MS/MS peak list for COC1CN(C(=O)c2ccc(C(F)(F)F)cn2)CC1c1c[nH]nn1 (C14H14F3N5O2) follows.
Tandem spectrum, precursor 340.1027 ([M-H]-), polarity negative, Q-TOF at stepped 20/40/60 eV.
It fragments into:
105.046, 29 = C6H5N2-
126.016, 30 = C6H2F2N-
146.023, 48 = C6H3F3N-
252.076, 134
253.063, 35
280.072, 48
308.077, 352 = C13H9F3N5O-
340.103, 999 = C14H13F3N5O2-
CCS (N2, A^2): 175.6
